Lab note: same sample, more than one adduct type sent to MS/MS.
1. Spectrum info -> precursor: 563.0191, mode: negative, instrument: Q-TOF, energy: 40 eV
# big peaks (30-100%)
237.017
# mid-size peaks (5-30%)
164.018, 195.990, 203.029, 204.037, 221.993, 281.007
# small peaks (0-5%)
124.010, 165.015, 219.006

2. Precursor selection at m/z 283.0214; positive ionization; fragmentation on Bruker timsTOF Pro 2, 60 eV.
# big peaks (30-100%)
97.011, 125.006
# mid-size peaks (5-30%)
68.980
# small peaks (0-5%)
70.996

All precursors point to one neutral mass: 282.0132 from 563.0191 as [2M-H]-; 282.0141 from 283.0214 as [M+H]+.
MolecularFormula: C11H10N2O3S2
Label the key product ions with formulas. from the [2M-H]- precursor, 237.017 C10H9N2OS2-; 219.006 C10H7N2S2-
Write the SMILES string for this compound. Cc1cscc1C(=O)NCc1nc(C(=O)O)cs1
Name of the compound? 2-{[(4-methylthiophen-3-yl)formamido]methyl}-1,3-thiazole-4-carboxylic acid
